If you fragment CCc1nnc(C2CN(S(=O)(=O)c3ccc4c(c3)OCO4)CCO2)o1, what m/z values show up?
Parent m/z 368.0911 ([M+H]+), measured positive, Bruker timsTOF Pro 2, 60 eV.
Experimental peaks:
above 30% of base peak	121.029 [C7H5O2+]
5-30%	65.039 [C5H5+]; 107.014 [C6H3O2+]; 137.025
below 5%	79.019 [C5H3O+]; 99.056 [C4H7N2O+]; 125.072 [C6H9N2O+]; 152.083 [C7H10N3O+]; 168.997 [C7H5O3S+]
